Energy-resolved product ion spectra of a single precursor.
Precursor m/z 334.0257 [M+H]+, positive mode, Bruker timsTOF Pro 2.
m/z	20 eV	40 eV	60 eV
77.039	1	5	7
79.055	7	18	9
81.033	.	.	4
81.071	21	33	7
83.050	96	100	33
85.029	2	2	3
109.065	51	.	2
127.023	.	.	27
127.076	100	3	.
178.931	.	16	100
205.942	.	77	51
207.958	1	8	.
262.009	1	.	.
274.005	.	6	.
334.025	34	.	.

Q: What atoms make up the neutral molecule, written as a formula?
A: C13H14BrF2NO2
Q: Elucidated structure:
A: O=C(CCC1CCOC1)Nc1cc(Br)c(F)cc1F
